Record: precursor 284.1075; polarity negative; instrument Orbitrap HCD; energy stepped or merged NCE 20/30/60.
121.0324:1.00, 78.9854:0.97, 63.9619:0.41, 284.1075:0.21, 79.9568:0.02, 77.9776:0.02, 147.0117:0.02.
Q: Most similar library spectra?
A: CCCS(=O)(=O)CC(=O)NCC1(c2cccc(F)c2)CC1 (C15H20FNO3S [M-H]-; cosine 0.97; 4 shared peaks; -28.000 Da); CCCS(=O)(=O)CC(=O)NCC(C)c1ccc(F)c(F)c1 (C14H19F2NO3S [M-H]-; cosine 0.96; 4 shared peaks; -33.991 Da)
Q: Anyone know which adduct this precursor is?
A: [M-H]-
Q: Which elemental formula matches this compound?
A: C12H19N3O3S
Q: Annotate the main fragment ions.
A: 121.0324 C4H9O2S-, 78.9854 CH3O2S-, 63.9619 O2S-
Q: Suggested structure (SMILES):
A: CC(C)S(=O)(=O)CC(=O)Nc1c2c(nn1C)CCC2
